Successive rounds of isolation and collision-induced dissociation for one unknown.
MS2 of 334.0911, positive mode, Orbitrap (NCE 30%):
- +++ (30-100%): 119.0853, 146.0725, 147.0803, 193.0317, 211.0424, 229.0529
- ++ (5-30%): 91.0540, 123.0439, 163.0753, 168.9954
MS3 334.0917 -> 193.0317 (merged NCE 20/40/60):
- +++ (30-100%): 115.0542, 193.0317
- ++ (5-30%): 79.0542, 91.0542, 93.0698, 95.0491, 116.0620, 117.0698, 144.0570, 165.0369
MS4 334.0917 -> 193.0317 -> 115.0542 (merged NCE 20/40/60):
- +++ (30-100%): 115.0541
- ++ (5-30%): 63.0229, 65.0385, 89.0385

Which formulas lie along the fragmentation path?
C14H18F2NO4S+ -(C4H9F2NO2)-> C10H9O2S+ -(CH2O2S)-> C9H7+
ADDUCT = [M+H]+
FORMULA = C14H17F2NO4S
SMILES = CC1(C)Cc2cccc(S(=O)(=O)N3CC(OC(F)F)C3)c2O1
